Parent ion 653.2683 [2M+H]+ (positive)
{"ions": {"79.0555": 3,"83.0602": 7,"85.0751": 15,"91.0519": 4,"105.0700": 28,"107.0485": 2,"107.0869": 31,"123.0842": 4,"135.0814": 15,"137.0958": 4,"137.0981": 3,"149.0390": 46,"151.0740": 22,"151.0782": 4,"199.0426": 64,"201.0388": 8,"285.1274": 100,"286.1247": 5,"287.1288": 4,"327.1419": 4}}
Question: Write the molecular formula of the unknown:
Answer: C15H22N2O4S
Question: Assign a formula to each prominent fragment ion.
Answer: 199.0426 C9H11O3S+; 107.0869 C8H11+; 105.0700 C8H9+
Question: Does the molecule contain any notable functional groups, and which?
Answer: amide, methoxy, sulfonamide, benzene ring, piperazine
Question: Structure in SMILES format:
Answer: COc1cc(C)c(C)cc1S(=O)(=O)N1CCN(C(C)=O)CC1
Question: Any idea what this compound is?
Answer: 1-[4-(2-methoxy-4,5-dimethylbenzenesulfonyl)piperazin-1-yl]ethan-1-one
Question: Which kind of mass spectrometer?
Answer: Bruker timsTOF Pro 2
Question: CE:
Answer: 60 eV
Question: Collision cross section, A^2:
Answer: 251.5
